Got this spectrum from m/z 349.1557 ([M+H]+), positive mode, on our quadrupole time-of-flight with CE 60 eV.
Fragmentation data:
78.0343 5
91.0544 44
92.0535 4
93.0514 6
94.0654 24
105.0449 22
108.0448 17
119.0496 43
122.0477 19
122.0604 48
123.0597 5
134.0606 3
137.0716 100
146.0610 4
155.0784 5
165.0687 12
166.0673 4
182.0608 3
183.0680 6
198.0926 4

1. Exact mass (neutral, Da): 348.1474
2. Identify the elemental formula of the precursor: C21H21N2O3+
3. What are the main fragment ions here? 137.0716 C7H9N2O+, 122.0604 C7H8NO+, 91.0544 C7H7+
4. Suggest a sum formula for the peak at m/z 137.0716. C7H9N2O+
5. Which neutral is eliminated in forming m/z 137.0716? C14H12O2
6. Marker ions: 91.0544 = benzyl/tropylium
7. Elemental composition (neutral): C21H20N2O3
8. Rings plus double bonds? 13
9. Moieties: amide, methoxy, benzene ring, pyridine
10. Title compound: N-[(6-methoxypyridin-3-yl)methyl]-2-(phenoxymethyl)benzamide
11. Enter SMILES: COc1ccc(CNC(=O)c2ccccc2COc2ccccc2)cn1
